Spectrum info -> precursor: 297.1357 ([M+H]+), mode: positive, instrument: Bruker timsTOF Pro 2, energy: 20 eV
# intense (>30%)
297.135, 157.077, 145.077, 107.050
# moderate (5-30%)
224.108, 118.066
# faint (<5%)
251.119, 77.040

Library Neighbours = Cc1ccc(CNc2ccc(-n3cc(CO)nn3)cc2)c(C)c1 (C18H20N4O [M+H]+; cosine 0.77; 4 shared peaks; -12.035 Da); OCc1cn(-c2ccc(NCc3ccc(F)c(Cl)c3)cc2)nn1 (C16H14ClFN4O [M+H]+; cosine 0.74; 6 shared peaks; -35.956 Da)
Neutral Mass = 296.1273
Candidate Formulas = C11H19F3N4S (+0.6 ppm), C16H16N4O2 (+3.7 ppm), C13H22F2O3S (+9.0 ppm); 30 CHNOPSFCl formulas within 10 ppm
Formula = C16H16N4O2
Fragments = 107.050 C7H7O+
Name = 4-[({4-[4-(hydroxymethyl)-1H-1,2,3-triazol-1-yl]phenyl}amino)methyl]phenol
Smiles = OCc1cn(-c2ccc(NCc3ccc(O)cc3)cc2)nn1
